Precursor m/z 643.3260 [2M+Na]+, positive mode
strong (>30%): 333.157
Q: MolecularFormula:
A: C19H22N2O2
Q: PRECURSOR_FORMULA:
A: C38H44N4NaO4+
Q: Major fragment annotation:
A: 333.157 C19H22N2NaO2+
Q: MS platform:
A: Bruker timsTOF Pro 2
Q: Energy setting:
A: 20 eV
Q: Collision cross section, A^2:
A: 248.6
